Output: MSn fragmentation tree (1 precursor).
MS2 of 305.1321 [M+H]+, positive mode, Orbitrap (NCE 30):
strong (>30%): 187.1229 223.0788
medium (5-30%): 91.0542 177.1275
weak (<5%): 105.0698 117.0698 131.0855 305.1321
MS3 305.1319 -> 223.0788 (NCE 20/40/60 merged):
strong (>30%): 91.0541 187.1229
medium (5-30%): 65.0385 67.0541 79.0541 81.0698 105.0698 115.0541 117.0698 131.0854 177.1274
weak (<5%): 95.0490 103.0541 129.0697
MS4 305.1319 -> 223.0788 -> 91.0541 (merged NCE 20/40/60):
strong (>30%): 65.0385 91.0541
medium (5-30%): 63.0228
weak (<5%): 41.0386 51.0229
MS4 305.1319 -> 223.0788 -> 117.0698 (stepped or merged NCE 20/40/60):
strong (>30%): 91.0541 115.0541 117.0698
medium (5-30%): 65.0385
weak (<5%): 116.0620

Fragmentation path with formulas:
C16H21N2O2S+ -(C4H6N2)-> C12H15O2S+ -(C5H8O2S)-> C7H7+
C16H21N2O2S+ -(C4H6N2)-> C12H15O2S+ -(C3H6O2S)-> C9H9+
Formula	C16H20N2O2S
Smiles	Cc1ccn(S(=O)(=O)c2ccc(C3CCCCC3)cc2)n1
